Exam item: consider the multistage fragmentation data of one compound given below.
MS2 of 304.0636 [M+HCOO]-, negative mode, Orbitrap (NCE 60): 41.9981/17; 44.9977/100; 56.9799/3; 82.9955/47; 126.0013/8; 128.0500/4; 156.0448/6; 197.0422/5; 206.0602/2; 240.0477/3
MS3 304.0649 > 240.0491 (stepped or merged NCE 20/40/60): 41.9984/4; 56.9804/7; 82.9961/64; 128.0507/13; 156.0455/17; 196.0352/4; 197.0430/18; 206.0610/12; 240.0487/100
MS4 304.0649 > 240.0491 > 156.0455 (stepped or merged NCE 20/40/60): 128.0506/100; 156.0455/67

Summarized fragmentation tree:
C15H14NO4S- -(CH4O3)-> C14H10NOS- -(C4H4S)-> C10H6NO-
{"formula": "C14H13NO2S", "smiles": "c1ccc2c(c1)CC(O)C2NC(=O)c1ccsc1"}
